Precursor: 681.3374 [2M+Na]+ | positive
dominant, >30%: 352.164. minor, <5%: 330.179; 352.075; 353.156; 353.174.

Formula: C18H23N3O3
Precursor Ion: C36H46N6NaO6+
Rdbe: 9
Instrument: Bruker timsTOF Pro 2
Collision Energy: stepped 20/40/60 eV
Ccs: 255.8
